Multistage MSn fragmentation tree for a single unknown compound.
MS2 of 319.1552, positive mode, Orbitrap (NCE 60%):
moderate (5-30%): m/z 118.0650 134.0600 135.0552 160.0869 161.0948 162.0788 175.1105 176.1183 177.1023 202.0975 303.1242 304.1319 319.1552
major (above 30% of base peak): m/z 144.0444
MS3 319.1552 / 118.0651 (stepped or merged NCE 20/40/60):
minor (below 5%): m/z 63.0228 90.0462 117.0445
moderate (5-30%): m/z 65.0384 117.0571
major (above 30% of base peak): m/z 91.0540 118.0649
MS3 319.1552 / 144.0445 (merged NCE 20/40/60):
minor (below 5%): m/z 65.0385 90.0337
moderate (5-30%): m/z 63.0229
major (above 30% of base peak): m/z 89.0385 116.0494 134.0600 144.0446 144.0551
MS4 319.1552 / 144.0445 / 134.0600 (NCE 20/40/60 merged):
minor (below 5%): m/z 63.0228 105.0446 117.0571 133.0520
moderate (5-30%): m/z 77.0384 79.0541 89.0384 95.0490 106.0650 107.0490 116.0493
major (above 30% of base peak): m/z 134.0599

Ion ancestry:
C19H19N4O+, minus C11H11N3O gives C8H8N+
C19H19N4O+, minus C10H13N3 gives C9H6NO+
So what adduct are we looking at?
[M+H]+
Anyone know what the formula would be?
C19H18N4O
Library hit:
EiM08-38465
SMILES:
CC(C)c1nc2ccc(NC(=O)c3cccc4[nH]ccc34)cc2[nH]1
